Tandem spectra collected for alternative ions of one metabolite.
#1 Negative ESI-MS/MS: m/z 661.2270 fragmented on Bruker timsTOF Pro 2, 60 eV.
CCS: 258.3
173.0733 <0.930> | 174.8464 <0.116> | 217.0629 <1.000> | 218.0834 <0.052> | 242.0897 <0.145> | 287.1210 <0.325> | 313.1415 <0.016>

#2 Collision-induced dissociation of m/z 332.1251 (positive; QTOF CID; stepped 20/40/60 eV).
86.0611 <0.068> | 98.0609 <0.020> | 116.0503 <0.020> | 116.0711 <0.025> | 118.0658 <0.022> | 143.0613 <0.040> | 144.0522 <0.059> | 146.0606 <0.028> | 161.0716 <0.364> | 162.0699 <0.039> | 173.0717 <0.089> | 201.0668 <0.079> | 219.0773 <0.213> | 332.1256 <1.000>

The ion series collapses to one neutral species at 331.1171 from 661.2270 as [2M-H]-, 331.1178 from 332.1251 as [M+H]+.
FORMULA: C16H17N3O5
FRAGMENTS: from the [2M-H]- precursor, 173.0733 C10H9N2O-
SMILES: Cc1cccc2c(=O)n(CC(=O)N3CCOCC3C(=O)O)cnc12
